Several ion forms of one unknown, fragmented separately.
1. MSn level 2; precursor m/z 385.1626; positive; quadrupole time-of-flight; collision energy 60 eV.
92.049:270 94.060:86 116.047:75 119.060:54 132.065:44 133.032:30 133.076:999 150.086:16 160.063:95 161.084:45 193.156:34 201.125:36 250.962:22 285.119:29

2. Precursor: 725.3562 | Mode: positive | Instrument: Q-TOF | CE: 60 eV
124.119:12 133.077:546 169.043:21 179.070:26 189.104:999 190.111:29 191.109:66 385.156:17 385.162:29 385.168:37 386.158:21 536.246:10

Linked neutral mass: 362.1734 from 385.1626 as [M+Na]+; 362.1745 from 725.3562 as [2M+H]+
- Determine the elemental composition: C21H22N4O2
- Assign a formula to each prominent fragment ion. from the [2M+H]+ precursor, 189.104 C11H13N2O+; 133.077 C8H9N2+
- Candidate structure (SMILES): c1(CCc2ccccc2)noc(CN2CC(C)C(=O)Nc3ccccc32)n1
